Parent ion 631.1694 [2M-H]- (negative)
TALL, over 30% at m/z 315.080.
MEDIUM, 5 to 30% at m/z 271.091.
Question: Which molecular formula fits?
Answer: C16H16N2O3S
Question: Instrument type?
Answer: Bruker timsTOF Pro 2
Question: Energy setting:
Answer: 40 eV
Question: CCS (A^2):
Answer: 246.8
